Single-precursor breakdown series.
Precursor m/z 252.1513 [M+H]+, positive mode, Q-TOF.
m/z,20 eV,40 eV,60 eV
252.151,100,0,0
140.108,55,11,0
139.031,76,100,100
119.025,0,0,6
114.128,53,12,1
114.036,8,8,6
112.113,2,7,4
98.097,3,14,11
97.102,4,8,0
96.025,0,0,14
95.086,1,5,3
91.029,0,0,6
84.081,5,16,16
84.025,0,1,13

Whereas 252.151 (C13H19FN3O+) is the most intense fragment under gentle conditions, 139.031 (C6H4FN2O+) prevails under harsh ones.
Exercise: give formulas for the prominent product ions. 140.108 C8H14NO+; 139.031 C6H4FN2O+; 114.128 C7H16N+; 98.097 C6H12N+; 96.025 C5H3FN+; 84.081 C5H10N+. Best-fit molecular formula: C13H18FN3O. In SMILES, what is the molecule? c1cc(NC(=O)N2CCCC(C)CC2)c(F)cn1. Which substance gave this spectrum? N-(3-fluoropyridin-4-yl)-4-methylazepane-1-carboxamide.
